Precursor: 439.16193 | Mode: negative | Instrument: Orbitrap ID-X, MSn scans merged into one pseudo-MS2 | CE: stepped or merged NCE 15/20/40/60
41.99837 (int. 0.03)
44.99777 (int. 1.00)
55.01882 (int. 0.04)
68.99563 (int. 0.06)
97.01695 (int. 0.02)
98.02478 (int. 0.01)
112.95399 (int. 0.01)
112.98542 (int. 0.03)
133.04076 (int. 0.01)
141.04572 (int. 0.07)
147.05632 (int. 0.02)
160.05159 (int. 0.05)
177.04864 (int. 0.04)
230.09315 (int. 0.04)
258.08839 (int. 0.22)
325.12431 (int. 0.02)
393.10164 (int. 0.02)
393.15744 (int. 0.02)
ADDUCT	[M+HCOO]-
FORMULA	C21H22N4O4
DIAGNOSTIC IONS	41.99837 = cyanate
SMILES	COc1cccc(N2CC(C(=O)NCc3cc(-c4ccco4)n(C)n3)CC2=O)c1
